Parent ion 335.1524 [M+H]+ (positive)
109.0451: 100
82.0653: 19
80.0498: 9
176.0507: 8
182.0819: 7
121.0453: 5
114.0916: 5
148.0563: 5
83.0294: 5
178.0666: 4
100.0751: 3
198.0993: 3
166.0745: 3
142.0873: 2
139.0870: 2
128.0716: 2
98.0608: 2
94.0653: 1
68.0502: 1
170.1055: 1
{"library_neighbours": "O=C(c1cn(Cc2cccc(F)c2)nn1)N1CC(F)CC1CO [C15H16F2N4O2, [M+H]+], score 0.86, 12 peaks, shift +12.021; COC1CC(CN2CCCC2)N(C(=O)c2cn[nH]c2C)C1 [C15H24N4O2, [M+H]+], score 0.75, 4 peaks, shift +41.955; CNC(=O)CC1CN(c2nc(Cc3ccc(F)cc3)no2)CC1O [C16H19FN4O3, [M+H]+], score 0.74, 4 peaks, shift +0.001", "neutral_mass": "334.1441", "formula": "C16H19FN4O3", "groups": "amide; alcohol; methoxy; benzene ring; pyrrolidine; aryl fluoride", "smiles": "COC1CC(CO)N(C(=O)c2cn(Cc3cccc(F)c3)nn2)C1", "instrument": "Bruker timsTOF Pro 2", "collision_energy": "40 eV", "ccs": "181.1"}
